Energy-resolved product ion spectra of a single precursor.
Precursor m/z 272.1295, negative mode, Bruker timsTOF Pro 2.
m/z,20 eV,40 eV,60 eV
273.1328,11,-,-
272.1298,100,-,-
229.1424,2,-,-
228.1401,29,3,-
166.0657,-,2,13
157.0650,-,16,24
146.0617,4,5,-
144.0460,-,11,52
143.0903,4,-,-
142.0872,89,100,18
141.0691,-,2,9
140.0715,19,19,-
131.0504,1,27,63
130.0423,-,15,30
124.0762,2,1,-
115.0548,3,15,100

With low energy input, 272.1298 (C16H18NO3-) is the prominent product ion; with high energy input, 115.0548 (C9H7-) is.
adduct: [M-H]-
fragments: 228.1401 C15H18NO-; 166.0657 C12H8N-; 157.0650 C11H9O-; 144.0460 C9H6NO-; 142.0872 C7H12NO2-; 140.0715 C7H10NO2-; 131.0504 C9H7O-; 130.0423 C9H6O-
formula: C16H19NO3
smiles: CC1CC(C(=O)O)CCN1C(=O)C1Cc2ccccc21
